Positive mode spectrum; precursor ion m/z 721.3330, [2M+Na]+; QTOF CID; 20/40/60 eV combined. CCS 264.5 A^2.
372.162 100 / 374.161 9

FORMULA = C19H27NO3S
